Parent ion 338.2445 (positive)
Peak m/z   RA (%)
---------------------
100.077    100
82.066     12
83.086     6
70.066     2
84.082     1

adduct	[M+H]+
neutral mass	337.2365
formula	C18H31N3O3
fragments	100.077 C5H10NO+, 83.086 C6H11+, 82.066 C5H8N+
diagnostic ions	70.066 = pyrrolinium (proline/pyrrolidine immonium)
smiles	C(C(=O)NC1CCN(C(=O)C2CCCCC2)CC1)N1CCC(O)C1
instrument	Bruker timsTOF Pro 2
collision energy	60 eV
ccs	180.9
